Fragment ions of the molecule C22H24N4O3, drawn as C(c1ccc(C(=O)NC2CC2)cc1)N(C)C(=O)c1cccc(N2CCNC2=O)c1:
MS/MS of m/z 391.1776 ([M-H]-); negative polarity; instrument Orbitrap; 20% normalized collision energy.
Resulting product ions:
mass/charge	Relative %
391.177	100
41.998	78
308.139	8
348.173	7
363.182	6
